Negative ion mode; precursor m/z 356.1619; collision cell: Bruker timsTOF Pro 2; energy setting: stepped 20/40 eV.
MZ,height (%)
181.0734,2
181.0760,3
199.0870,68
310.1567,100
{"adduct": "[M+HCOO]-", "neutral_mass": "311.1634", "candidate_formulas": "C9H23FN7O2P (+0.7 ppm), C18H21N3O2 (+1.0 ppm), C15H25N3O2S (-9.8 ppm); 26 CHNOPSFCl formulas within 10 ppm", "formula": "C18H21N3O2", "rdbe": "10", "groups": "amide, aniline nitrogen, benzene ring, piperidine", "smiles": "NC(=O)C1CCCN(C(=O)CNc2cccc3ccccc23)C1", "name": "1-{2-[(naphthalen-1-yl)amino]acetyl}piperidine-3-carboxamide"}
